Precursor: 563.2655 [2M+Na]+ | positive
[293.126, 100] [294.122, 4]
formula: C16H18N2O2
precursor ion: C32H36N4NaO4+
fragments: 293.126 C16H18N2NaO2+
instrument: Bruker timsTOF Pro 2
collision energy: 20 eV
ccs: 239.1
